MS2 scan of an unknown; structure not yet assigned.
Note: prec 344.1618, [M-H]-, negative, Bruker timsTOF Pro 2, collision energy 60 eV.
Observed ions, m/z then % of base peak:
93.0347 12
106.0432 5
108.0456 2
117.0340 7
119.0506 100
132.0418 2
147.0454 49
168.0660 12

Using [M-H]-, the arithmetic 344.1618 + 1.0073 gives 345.1691 Da for M.
48 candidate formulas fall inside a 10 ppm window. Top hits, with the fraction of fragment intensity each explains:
C18H23N3O4 +0.6 ppm, 100%
C11H23N9O2S -1.3 ppm, 100%
C15H24FN3O5 -2.7 ppm, 100%
C13H24ClN7O2 +3.1 ppm, 100%
C12H24N7O3P +3.6 ppm, 100%
Equal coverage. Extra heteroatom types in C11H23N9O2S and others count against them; C18H23N3O4 stands (+0.6 ppm, RDBE 9).
Fragment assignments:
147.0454 C9H7O2-, loss of C9H15N3O2
119.0506 C8H7O-, loss of C10H15N3O3
93.0347 C6H5O-, loss of C12H17N3O3
Assign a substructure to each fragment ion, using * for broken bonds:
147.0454 *C(=O)CCc1ccccc1O
119.0506 *CCc1ccccc1O
93.0347 *c1ccccc1O
Annotation: C1CC(NC(=O)CCc2ccccc2O)(c2nc(CC)no2)CCO1, C18H23N3O4
